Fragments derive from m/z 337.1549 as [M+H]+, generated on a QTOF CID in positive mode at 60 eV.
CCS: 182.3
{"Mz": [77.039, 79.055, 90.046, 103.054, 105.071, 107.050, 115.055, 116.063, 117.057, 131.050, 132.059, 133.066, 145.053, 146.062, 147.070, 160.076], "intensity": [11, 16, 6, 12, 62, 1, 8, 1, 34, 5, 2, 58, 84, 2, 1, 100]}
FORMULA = C20H20N2O3
SMILES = COc1ccc2[nH]cc(CC(=O)NC3CCc4c(O)cccc43)c2c1
NAME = N-(4-hydroxy-2,3-dihydro-1H-inden-1-yl)-2-(5-methoxy-1H-indol-3-yl)acetamide
